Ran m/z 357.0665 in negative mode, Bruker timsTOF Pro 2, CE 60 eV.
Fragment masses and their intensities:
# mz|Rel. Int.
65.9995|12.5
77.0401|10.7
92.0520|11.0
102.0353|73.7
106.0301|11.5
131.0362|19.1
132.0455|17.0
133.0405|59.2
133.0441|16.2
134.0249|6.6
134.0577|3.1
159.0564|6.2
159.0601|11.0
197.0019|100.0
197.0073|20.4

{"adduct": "[M-H]-", "neutral_mass": "358.0736", "precursor_ion": "C16H13N4O4S-", "fragments": "197.0019 C7H5N2O3S-, 159.0564 C9H7N2O-, 132.0455 C8H6NO-, 102.0353 C7H4N-, 92.0520 C6H6N-, 77.0401 C6H5-", "formula": "C16H14N4O4S", "rdbe": "12", "groups": "amide; sulfonamide; benzene ring", "smiles": "NS(=O)(=O)c1ccc(NC(=O)Cc2n[nH]c(=O)c3ccccc23)cc1"}
